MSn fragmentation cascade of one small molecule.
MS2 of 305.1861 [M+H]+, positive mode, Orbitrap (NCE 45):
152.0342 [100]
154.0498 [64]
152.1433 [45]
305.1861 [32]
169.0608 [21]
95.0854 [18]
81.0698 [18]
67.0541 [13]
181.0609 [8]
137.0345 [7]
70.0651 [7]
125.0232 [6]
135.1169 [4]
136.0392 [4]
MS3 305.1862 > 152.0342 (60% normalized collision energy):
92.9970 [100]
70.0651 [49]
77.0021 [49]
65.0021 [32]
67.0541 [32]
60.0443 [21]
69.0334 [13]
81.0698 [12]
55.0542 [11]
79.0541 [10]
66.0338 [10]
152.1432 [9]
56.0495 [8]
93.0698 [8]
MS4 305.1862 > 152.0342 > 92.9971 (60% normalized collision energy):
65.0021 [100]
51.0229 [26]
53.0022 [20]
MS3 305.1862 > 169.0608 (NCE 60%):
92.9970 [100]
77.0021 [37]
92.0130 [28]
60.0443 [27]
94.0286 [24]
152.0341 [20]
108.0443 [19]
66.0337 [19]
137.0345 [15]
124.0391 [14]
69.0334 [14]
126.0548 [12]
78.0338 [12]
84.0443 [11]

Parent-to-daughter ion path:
C17H25N2O3+ -(C10H19N)-> C7H6NO3+ -(C2H5NO)-> C5HO2+
C17H25N2O3+ -(C10H16)-> C7H9N2O3+
formula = C17H24N2O3
smiles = C1CCCCC1C1CCCN1C(=O)c1c[nH]c(=O)cc1OC
name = 5-(2-cyclohexylpyrrolidine-1-carbonyl)-4-methoxy-1,2-dihydropyridin-2-one
